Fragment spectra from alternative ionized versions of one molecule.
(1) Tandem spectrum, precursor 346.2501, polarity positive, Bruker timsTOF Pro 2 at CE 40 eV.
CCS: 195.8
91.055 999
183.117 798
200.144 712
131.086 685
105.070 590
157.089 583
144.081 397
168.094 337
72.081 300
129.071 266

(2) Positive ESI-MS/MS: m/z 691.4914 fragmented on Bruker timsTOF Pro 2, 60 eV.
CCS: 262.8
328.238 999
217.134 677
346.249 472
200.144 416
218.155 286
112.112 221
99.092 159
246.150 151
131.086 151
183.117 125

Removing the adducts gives 345.2428 from 346.2501 as [M+H]+; 345.2421 from 691.4914 as [2M+H]+.
Question: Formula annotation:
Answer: C20H31N3O2
Question: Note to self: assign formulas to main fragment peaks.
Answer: from the [M+H]+ precursor, 200.144 C14H18N+; 157.089 C11H11N+; 144.081 C10H10N+; 131.086 C10H11+; 91.055 C7H7+
Question: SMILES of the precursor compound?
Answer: CN1CCN(Cc2ccc(C(=O)N(CC(C)(C)O)C3CC3)cc2)CC1
